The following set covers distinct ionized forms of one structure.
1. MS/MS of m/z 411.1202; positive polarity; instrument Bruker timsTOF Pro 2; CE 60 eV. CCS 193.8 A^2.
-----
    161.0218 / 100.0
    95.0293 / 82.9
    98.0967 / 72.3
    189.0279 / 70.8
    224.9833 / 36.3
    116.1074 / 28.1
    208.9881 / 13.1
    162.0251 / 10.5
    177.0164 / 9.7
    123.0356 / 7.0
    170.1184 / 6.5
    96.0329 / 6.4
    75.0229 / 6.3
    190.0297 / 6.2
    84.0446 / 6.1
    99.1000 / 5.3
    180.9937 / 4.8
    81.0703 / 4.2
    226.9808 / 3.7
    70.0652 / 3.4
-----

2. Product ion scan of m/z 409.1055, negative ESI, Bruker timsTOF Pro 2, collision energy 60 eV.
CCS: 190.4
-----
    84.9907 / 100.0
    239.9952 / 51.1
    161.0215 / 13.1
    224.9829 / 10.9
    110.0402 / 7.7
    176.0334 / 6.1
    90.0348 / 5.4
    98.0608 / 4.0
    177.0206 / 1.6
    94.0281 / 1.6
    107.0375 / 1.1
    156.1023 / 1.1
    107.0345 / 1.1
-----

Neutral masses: 410.1129 from 411.1202 as [M+H]+; 410.1128 from 409.1055 as [M-H]-.
{"formula": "C16H21F3N2O5S", "fragments": "from the [M+H]+ precursor, 224.9833 C7H4F3O3S+; 170.1184 C9H16NO2+; 116.1074 C6H14NO+; 98.0967 C6H12N+; 75.0229 C6H3+", "smiles": "CC1CN(C(=O)CCNS(=O)(=O)c2ccc(OC(F)(F)F)cc2)CC(C)O1"}
